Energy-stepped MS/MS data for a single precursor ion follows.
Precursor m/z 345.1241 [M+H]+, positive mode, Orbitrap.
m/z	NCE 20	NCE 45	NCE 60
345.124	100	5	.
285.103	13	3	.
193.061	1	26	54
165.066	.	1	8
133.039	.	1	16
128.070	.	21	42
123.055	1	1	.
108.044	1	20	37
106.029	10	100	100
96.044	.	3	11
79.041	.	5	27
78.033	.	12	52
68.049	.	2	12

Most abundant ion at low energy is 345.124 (C18H18FN2O4+); at high energy it is 106.029 (C6H4NO+).
Question: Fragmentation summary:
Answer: 285.103 C16H14FN2O2+; 193.061 C9H9N2O3+; 133.039 C7H5N2O+; 128.070 C6H10NO2+; 108.044 C6H6NO+; 106.029 C6H4NO+; 96.044 C5H6NO+; 79.041 C5H5N+
Question: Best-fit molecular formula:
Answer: C18H17FN2O4
Question: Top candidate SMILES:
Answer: COC(=O)C1CC(Oc2ccccc2F)CN1C(=O)c1cccnc1
